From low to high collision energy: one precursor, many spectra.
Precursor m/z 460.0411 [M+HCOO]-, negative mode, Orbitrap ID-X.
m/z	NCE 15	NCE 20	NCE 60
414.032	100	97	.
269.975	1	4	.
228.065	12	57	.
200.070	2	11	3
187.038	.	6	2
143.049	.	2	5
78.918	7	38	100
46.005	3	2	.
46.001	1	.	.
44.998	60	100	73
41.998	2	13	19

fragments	228.065 C13H10NO3-; 200.070 C12H10NO2-; 41.998 CNO-
formula	C20H18BrNO4
name	2-bromo-N-{2-[4-(furan-2-yl)phenyl]-2-hydroxyethyl}-5-methoxybenzamide
smiles	COc1ccc(Br)c(C(=O)NCC(O)c2ccc(-c3ccco3)cc2)c1
